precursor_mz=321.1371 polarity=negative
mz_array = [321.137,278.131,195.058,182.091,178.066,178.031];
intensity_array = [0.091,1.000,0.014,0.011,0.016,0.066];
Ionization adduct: [M-H]-
Monoisotopic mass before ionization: 322.1441
Candidate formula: C15H19FN4O3
Annotate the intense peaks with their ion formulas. 278.131 C14H17FN3O2-; 178.031 C9H5FNO2-
SMILES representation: C1CN(C(N)=O)CCN(C(=O)CNC(=O)c2cccc(F)c2)C1
Identity: 4-{2-[(3-fluorophenyl)formamido]acetyl}-1,4-diazepane-1-carboxamide
Which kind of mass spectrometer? Bruker timsTOF Pro 2
Energy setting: 20 eV
CCS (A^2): 171.3
